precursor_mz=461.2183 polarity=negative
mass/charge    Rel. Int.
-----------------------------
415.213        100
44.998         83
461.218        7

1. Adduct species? [M+HCOO]-
2. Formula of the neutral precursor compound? C24H32O6
3. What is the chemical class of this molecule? Lipids and lipid-like molecules / Steroids and steroid derivatives
4. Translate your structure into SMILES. CC12CCC(O)CC1CCC1C2C(=O)C(O)C2(C)C(c3ccc(=O)oc3)CCC12O
5. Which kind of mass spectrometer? Orbitrap ID-X
6. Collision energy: 20% (normalized)
